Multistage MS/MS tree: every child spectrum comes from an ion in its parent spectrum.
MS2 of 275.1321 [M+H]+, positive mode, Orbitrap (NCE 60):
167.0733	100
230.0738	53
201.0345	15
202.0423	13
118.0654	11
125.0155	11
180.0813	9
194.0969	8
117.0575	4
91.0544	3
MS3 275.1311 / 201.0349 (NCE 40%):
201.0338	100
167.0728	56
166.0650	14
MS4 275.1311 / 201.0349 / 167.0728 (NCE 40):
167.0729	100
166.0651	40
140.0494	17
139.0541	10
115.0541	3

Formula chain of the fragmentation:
C16H20ClN2+, minus C4H12N gives C12H8ClN+
1. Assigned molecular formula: C16H19ClN2
2. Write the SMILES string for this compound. CN(C)CCC(c1ccc(Cl)cc1)c1ccccn1
3. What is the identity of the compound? Dexchlorpheniramine
